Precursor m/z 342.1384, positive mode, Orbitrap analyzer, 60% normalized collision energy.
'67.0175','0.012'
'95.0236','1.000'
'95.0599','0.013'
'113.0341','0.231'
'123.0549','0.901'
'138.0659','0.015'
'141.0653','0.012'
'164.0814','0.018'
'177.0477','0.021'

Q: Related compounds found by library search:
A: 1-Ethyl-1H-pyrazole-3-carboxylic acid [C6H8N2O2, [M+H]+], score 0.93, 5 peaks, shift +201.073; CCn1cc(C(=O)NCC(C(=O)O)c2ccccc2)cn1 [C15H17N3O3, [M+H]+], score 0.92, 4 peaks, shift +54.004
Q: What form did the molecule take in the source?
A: [M+H]+
Q: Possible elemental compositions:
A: C17H19N5OS (+0.3 ppm), C8H19F4N5O5 (-3.2 ppm), C12H14F3N9 (-3.8 ppm), C14H17F6N3 (-4.5 ppm); 27 CHNOPSFCl formulas within 5 ppm
Q: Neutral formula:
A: C17H19N5OS
Q: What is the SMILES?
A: O=C(c1ccnn1CC)N1CCN(c2nc3ccccc3s2)CC1
